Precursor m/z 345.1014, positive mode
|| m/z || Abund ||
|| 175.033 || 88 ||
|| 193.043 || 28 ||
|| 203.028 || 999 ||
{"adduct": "[M+H]+", "formula": "C16H16N4O3S", "smiles": "CCN(C(=O)c1cccc(Nc2nccs2)c1)C1CC(=O)NC1=O", "instrument": "Orbitrap ID-X", "collision_energy": "NCE 30%"}
